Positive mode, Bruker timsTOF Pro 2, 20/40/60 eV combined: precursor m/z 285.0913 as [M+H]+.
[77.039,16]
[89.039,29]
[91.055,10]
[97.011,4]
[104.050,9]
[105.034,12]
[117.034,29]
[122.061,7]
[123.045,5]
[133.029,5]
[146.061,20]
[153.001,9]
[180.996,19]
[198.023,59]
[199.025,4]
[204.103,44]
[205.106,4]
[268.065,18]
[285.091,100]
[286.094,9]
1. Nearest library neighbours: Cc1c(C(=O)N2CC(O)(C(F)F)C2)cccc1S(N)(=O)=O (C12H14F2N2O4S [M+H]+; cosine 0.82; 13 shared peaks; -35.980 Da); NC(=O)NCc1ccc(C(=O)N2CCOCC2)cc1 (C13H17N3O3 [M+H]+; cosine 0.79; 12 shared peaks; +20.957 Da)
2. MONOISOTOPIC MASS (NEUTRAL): 284.0831
3. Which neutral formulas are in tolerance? C7H11F3N6O3 (-1.6 ppm), C12H16N2O4S (+3.3 ppm), C11H18ClFO5 (+4.7 ppm), C10H19ClFN2O2P (-5.8 ppm), C11H19Cl2FN2O (-6.4 ppm); 40 CHNOPSFCl formulas within 10 ppm
4. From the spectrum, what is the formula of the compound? C12H16N2O4S
5. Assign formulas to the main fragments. 204.103 C12H14NO2+, 198.023 C8H8NO3S+, 146.061 C9H8NO+, 117.034 C8H5O+, 89.039 C7H5+
6. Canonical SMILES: c1(C(=O)N2CC(C)(O)C2)cccc(S(N)(=O)=O)c1C
